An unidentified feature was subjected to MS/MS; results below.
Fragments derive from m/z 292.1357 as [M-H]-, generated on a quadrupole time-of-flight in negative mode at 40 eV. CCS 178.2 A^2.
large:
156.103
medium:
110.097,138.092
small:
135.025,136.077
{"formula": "C16H20FNO3", "smiles": "O=C(O)CCC1CCCCN1C(=O)Cc1ccc(F)cc1"}
